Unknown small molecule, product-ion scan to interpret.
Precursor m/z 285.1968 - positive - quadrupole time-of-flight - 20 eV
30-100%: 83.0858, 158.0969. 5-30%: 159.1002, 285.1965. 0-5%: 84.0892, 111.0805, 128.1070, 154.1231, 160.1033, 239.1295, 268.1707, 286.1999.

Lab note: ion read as [M+H]+, so M = 285.1968 - 1.0073 = 284.1895 Da.
Searched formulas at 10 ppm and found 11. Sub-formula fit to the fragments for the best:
C15H25FN2O2 -1.7 ppm, 30%
C18H24N2O +2.3 ppm, 88%
C8H22F2N8O +3.7 ppm, 85%
C13H24F4N2 +6.9 ppm, 25%
C15H28N2OS -9.5 ppm, 28%
Most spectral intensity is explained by C18H24N2O; it sits at +2.3 ppm with RDBE 8.
With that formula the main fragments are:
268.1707 C18H22NO+, loss of ammonia (H3N)
158.0969 C11H12N+, loss of C7H13NO
154.1231 C9H16NO+, loss of C9H9N
128.1070 C7H14NO+, loss of C11H11N
83.0858 C6H11+, loss of C12H14N2O
Best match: 1-ethyl-N-[2-(4-methyl-1H-indol-3-yl)ethyl]cyclobutane-1-carboxamide (C18H24N2O), SMILES CCC1(C(=O)NCCc2c[nH]c3cccc(C)c23)CCC1
